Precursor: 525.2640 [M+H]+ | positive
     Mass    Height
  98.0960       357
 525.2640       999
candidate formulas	C27H36N6O3S (-0.5 ppm), C16H36ClF3N10O4 (+1.1 ppm), C25H43Cl2FN2O4 (-3.2 ppm), C19H34F6N6O4 (+4.1 ppm); 145 CHNOPSFCl formulas within 5 ppm
formula	C27H36N6O3S
precursor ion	C27H37N6O3S+
groups	tertiary amine, aniline nitrogen, sulfonamide, benzene ring, pyrrolidine, pyrimidine
smiles	Cc1cnc(Nc2ccc(OCCN3CCCC3)cc2)nc1Nc1cccc(S(=O)(=O)NC(C)(C)C)c1
name	Fedratinib
instrument	Orbitrap ID-X
collision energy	NCE 20%
